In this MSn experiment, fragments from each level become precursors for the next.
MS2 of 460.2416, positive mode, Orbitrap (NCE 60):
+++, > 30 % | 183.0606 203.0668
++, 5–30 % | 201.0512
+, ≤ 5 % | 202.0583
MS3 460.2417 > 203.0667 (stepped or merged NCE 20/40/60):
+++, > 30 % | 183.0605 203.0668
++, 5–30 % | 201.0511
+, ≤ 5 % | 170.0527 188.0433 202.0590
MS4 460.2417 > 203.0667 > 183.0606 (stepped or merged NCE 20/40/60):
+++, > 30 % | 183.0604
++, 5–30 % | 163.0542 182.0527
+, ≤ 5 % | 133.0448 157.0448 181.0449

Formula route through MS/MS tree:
C25H32F2N3O3+ -(C12H23N3O3)-> C13H9F2+ -(FH)-> C13H8F+
Adduct	[M+H]+
Formula	C25H31F2N3O3
Smiles	CCC(C)C(NC(=O)N1CCN(C(c2ccc(F)cc2)c2ccc(F)cc2)CC1)C(=O)OC
Name	C25H31F2N3O3
